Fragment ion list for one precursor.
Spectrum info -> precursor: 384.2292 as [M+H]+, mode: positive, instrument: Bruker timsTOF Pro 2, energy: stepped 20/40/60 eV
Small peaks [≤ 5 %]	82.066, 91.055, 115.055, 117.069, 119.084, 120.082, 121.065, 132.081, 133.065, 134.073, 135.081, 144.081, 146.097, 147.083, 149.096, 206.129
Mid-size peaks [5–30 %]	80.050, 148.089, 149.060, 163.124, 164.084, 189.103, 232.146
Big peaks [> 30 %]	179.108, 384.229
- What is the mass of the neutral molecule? 383.2209
- formula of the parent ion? C22H30N3O3+
- Top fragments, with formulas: 189.103 C11H13N2O+; 179.108 C11H15O2+; 163.124 C10H15N2+
- What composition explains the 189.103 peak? C11H13N2O+
- Interpret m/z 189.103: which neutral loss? C11H17NO2
- What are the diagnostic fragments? 91.055 = benzyl/tropylium
- Deduce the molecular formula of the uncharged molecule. C22H29N3O3
- What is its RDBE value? 10
- Annotated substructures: methoxy; urea; benzene ring; pyridine; piperidine
- Report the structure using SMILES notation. COc1ccc(C(C)NC(=O)N2CCC(c3ccncc3)CC2)c(C)c1OC
- What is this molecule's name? N-[1-(3,4-dimethoxy-2-methylphenyl)ethyl]-4-(pyridin-4-yl)piperidine-1-carboxamide
